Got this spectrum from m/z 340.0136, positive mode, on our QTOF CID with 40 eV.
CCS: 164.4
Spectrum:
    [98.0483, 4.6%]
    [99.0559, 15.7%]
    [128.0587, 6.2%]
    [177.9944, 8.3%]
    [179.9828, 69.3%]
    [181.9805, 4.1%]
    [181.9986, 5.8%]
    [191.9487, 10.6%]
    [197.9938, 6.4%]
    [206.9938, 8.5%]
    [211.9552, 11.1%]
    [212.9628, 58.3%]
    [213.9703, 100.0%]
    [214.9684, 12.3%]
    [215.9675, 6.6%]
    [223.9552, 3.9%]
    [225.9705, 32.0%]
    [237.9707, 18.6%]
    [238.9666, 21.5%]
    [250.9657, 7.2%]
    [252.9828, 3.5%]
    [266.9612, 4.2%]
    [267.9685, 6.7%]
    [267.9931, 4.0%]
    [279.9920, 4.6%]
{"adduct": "[M+H]+", "neutral_mass": "339.0056", "fragments": "238.9666 C9H4ClN2O2S+; 225.9705 C7H4ClF3NS+; 213.9703 C6H4ClF3NS+; 212.9628 C6H3ClF3NS+; 179.9828 C6H2ClF3N+", "formula": "C11H9ClF3N3O2S", "rdbe": "7", "smiles": "COCc1nc(CSc2ncc(C(F)(F)F)cc2Cl)no1"}
